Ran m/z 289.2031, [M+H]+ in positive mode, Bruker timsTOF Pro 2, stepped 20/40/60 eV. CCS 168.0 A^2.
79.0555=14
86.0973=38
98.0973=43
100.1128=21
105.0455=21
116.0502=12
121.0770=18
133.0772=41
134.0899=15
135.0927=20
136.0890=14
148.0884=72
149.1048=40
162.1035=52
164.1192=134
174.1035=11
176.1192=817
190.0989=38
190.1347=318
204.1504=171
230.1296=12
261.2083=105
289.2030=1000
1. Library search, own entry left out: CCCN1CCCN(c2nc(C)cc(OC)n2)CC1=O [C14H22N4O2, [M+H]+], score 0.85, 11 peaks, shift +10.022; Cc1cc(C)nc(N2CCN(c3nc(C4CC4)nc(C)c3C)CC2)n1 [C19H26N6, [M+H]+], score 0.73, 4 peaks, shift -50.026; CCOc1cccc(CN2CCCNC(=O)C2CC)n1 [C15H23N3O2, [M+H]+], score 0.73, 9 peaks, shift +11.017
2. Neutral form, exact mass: 288.1950
3. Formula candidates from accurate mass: C13H25FN4O2 (-1.1 ppm), C16H24N4O (+2.8 ppm), C14H29N2O2P (-2.9 ppm), C9H21FN10 (+8.2 ppm), C13H28N4OS (-8.9 ppm); 9 CHNOPSFCl formulas within 10 ppm
4. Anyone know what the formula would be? C16H24N4O
5. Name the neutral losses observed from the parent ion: CO (carbon monoxide) to 261.2083
6. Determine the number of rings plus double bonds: 7
7. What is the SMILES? O=C1CN(c2ncc3c(n2)CCCC3)CCCN1CCC
